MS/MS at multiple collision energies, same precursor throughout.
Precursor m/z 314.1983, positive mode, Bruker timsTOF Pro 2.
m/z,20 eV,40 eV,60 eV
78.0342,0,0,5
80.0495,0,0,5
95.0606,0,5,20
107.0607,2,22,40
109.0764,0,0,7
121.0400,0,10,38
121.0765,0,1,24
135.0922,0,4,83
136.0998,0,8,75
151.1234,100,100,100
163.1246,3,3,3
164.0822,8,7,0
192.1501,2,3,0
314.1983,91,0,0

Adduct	[M+H]+
Fragments	151.1234 C9H15N2+, 136.0998 C8H12N2+, 135.0922 C8H11N2+, 121.0765 C7H9N2+, 121.0400 C6H5N2O+, 107.0607 C6H7N2+, 95.0606 C5H7N2+
Formula	C17H23N5O
Smiles	CC(C)c1nc2c(n1C)CCN(CC(=O)Nc1cccnc1)C2
